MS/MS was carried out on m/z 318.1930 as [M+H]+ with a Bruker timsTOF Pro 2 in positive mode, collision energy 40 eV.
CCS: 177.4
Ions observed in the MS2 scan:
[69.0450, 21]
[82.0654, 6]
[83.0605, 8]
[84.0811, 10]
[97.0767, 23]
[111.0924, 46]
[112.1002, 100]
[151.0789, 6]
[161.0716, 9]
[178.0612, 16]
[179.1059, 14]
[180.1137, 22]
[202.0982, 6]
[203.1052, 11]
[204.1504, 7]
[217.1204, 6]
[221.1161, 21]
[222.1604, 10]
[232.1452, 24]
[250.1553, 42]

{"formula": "C16H23N5O2", "smiles": "CCN1CCN(C(=O)c2cc(C(C)C)on2)CC1c1ncc[nH]1"}
